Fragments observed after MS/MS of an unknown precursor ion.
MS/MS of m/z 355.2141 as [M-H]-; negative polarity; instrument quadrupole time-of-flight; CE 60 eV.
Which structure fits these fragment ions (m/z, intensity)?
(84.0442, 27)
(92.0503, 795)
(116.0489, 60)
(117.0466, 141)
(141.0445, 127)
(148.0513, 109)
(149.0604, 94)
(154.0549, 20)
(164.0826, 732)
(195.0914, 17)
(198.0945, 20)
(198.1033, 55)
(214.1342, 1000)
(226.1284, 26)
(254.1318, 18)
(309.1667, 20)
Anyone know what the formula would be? C20H28N4O2
Annotation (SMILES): CC(C)(C)c1cc(NC(=O)CN2CCCC2CO)n(-c2ccccc2)n1
What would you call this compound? N-(3-tert-butyl-1-phenyl-1H-pyrazol-5-yl)-2-[(2R)-2-(hydroxymethyl)pyrrolidin-1-yl]acetamide
